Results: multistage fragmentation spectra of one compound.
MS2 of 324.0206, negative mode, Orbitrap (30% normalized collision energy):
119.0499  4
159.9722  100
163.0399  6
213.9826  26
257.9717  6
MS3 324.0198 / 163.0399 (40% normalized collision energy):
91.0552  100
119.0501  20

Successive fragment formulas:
C15H12Cl2NO3-, minus C6H5Cl2N gives C9H7O3-
Precursor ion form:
[M-H]-
Anyone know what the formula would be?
C15H13Cl2NO3
Top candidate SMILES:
N(C(=O)C1C2C=CC(C2)C1C(=O)O)c1ccc(Cl)c(Cl)c1
